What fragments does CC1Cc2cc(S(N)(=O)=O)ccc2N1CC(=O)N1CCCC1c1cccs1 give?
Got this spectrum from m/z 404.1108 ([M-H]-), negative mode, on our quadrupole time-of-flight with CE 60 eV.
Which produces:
m/z 77.967 [5] [NO2S-], 116.049 [13], 131.058 [5], 131.061 [5], 195.024 [100] [C8H7N2O2S-].
